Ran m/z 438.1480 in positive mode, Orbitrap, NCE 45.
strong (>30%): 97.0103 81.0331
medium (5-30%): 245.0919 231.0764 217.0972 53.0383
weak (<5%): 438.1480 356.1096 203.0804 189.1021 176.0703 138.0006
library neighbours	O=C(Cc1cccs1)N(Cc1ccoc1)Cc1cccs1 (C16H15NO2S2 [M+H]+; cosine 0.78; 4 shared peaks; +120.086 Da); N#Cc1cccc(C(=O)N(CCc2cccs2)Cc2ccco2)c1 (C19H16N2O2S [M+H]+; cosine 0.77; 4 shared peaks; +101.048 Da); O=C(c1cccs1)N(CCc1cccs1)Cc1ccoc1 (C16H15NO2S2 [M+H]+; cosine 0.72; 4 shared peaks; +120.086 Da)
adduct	[M+H]+
formula	C23H23N3O4S
fragments	245.0919 C13H13N2O3+; 231.0764 C12H11N2O3+; 217.0972 C12H13N2O2+; 203.0804 C11H11N2O2+; 97.0103 C5H5S+; 81.0331 C5H5O+; 53.0383 C4H5+
groups	amide, methoxy, benzene ring, furan, thiophene, pyrazole
smiles	c1sccc1CN(Cc1ccco1)C(=O)c1cc(-c2cc(OC)ccc2OC)nn1C
